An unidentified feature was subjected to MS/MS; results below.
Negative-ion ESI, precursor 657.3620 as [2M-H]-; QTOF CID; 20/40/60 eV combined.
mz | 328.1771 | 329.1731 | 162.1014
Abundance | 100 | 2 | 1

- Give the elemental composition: C17H23N5O2
- Give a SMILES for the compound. COCc1n[nH]c(C2CN(C(=O)c3ccn(C)c3)CC2C2CC2)n1
